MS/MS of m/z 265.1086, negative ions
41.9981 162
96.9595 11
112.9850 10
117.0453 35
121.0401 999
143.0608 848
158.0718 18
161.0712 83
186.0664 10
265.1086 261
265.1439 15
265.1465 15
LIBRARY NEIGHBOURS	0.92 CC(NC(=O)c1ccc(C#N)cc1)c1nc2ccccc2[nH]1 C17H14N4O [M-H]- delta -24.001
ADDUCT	[M-H]-
NEUTRAL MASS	266.1168
CANDIDATE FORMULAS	C8H11FN10 (+2.5 ppm), C11H19FO6 (-2.6 ppm), C15H14N4O (-3.3 ppm); 11 CHNOPSFCl formulas within 5 ppm
FORMULA	C15H14N4O
SMILES	CC(NC(=O)c1cccnc1)c1nc2ccccc2[nH]1
INSTRUMENT	Orbitrap ID-X
COLLISION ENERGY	NCE 30
